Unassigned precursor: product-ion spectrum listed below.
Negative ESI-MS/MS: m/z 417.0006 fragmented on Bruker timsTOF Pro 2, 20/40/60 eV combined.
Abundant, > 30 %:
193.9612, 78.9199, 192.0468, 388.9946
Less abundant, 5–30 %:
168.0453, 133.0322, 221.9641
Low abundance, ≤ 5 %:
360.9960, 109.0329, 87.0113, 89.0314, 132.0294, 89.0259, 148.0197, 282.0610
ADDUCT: [M-H]-
NEUTRAL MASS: 418.0077
FORMULA: C17H12BrFN4O3
RDBE: 13
SMILES: COC(=O)c1cc(NC(=O)c2cn(-c3cccc(Br)c3)nn2)ccc1F
